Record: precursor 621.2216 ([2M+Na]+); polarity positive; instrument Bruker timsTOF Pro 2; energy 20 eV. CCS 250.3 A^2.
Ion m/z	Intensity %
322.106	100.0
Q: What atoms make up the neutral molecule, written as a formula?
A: C17H17NO4
Q: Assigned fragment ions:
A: 322.106 C17H17NNaO4+
